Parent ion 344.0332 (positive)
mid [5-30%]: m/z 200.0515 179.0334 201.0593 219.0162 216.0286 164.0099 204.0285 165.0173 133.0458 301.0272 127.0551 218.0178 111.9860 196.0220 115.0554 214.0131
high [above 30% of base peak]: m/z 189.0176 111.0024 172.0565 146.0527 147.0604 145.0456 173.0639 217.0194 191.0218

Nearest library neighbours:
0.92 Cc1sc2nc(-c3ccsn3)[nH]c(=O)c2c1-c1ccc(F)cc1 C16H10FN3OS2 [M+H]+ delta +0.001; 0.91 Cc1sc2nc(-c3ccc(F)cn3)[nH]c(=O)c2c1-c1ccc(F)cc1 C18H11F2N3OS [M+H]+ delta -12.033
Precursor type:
[M+H]+
Formula:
C16H10FN3OS2
Annotated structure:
Cc1sc2nc(-c3nccs3)[nH]c(=O)c2c1-c1ccc(F)cc1
Which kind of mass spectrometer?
Bruker timsTOF Pro 2
Which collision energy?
60 eV
CCS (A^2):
253.9
